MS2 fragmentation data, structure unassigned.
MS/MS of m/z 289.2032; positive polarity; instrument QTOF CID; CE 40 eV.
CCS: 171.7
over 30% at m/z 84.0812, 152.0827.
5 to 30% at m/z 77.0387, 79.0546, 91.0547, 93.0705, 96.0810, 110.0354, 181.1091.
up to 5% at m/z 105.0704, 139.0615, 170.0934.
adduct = [M+H]+
formula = C16H24N4O
groups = amide
smiles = Cc1c(C(=O)N2CC(C3CC3)C2C2CC2)nnn1C(C)C
